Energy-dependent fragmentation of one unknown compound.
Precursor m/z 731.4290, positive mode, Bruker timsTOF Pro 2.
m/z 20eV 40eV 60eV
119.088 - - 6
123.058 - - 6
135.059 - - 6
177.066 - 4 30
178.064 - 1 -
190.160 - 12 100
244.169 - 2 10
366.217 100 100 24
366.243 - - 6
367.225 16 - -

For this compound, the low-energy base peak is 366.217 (C22H28N3O2+) and the high-energy base peak is 190.160 (C13H20N+).
1. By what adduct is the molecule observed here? [2M+H]+
2. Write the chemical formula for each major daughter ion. 366.217 C22H28N3O2+; 190.160 C13H20N+; 177.066 C9H9N2O2+
3. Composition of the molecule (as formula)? C22H27N3O2
4. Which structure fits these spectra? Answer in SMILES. c1cnccc1C(=O)NCCC(=O)N1CCCC(c2ccc(CC)cc2)C1
